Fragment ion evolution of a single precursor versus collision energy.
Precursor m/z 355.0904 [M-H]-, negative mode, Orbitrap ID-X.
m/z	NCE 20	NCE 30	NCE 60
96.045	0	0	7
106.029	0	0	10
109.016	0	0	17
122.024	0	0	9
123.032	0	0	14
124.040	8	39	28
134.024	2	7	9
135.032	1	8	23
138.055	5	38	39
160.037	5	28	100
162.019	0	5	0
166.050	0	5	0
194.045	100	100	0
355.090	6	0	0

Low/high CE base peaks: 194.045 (C9H8NO4-) / 160.037 (C7H5F3N-).
Q: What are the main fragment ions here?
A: 194.045 C9H8NO4-, 160.037 C7H5F3N-, 138.055 C7H8NO2-, 135.032 C7H5NO2-, 124.040 C6H6NO2-, 123.032 C6H5NO2-, 109.016 C5H3NO2-
Q: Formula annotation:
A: C16H15F3N2O4
Q: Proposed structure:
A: COc1cn(CC(=O)Nc2cccc(C(F)(F)F)c2)c(CO)cc1=O
